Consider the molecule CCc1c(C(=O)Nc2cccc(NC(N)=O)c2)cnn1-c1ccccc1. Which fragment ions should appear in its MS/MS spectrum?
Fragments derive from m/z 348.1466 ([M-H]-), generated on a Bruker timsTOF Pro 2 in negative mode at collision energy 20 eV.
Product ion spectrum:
+++ [>30%]: 171.093 [C11H11N2-]	305.142 [C18H17N4O-]	348.147 [C19H18N5O2-]. ++ [5-30%]: 331.121 [C19H15N4O2-]. + [<5%]: 78.035 [C5H4N-]	176.046 [C8H6N3O2-].
Ion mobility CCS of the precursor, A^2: 191.4
